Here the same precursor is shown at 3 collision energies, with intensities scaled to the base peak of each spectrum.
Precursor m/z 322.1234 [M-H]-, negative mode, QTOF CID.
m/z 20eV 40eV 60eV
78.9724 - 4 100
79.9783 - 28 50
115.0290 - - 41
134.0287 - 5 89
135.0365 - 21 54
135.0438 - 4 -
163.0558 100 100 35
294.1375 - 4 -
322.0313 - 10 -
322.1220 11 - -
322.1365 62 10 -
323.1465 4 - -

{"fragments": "135.0365 C4H9NO2S-, 134.0287 C4H8NO2S-, 78.9724 HNO2S-", "formula": "C15H21N3O3S", "smiles": "C(=O)(NCC(=C)c1ccccc1)N1CCCC(S(N)(=O)=O)C1"}
